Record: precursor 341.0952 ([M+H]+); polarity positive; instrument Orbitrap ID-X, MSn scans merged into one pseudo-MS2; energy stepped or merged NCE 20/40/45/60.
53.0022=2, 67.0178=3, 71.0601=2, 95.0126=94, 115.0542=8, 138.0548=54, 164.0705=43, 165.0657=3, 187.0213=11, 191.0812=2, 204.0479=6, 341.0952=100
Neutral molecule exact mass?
340.0882
Possible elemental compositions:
C8H20ClF2N4O4P (+0.1 ppm), C18H16N2O3S (-0.7 ppm), C13H17ClN6OS (+1.8 ppm); 49 CHNOPSFCl formulas within 5 ppm
Deduce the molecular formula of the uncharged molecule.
C18H16N2O3S
Top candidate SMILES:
c12ccccc1scc(N1CCN(C(=O)c3ccco3)CC1)c2=O
